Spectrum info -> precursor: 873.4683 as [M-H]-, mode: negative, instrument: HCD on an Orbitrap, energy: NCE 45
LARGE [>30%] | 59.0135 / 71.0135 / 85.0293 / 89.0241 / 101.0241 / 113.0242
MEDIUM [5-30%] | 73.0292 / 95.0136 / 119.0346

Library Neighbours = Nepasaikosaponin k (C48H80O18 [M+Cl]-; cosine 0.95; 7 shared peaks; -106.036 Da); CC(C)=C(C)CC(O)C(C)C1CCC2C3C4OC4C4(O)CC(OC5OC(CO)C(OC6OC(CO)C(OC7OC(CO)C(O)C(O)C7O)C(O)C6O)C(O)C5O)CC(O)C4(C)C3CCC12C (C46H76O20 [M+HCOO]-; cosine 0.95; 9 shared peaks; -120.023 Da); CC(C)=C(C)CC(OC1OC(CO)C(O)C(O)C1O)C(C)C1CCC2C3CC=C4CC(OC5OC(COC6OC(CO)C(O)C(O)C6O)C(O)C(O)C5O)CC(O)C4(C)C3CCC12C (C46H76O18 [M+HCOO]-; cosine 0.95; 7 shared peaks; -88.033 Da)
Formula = C40H74O20
Fragments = 101.0241 C4H5O3-; 71.0135 C3H3O2-; 59.0135 C2H3O2-
Diagnostic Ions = 113.0242 = hexuronic-acid or hexose ring fragment; 59.0135 = acetate or sugar cross-ring ion
Rdbe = 4
Class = Fatty acyl glycosides
Groups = carboxylic acid, alcohol, glycoside, long alkyl chain
Smiles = CC(CCCCCC(CCCCCCCCCCCC(CC(=O)O)OC1OC(CO)C(O)C(O)C1O)OC1OC(CO)C(O)C(O)C1O)OC1OC(CO)C(O)C(O)C1O
